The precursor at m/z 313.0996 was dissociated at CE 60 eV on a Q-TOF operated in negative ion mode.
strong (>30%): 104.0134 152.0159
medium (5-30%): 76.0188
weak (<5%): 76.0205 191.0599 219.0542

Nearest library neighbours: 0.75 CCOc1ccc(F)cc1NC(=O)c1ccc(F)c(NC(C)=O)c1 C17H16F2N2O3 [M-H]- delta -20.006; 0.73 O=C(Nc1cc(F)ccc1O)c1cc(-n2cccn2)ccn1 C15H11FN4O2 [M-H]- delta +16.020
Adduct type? [M-H]-
Give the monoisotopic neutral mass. 314.1067
Formulas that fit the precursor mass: C8H17F2N6O3P (+0.3 ppm), C17H15FN2O3 (+0.7 ppm), C14H22ClF3S (-4.5 ppm), C12H18N4O4S (+6.4 ppm); 54 CHNOPSFCl formulas within 10 ppm
Molecular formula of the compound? C17H15FN2O3
Give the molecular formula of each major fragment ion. 191.0599 C13H7N2-, 152.0159 C7H3FNO2-, 104.0134 C6H2NO-
Structure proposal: COCC(=O)Nc1ccc(OCc2cccc(C#N)c2)c(F)c1
Record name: N-{4-[(3-cyanophenyl)methoxy]-3-fluorophenyl}-2-methoxyacetamide
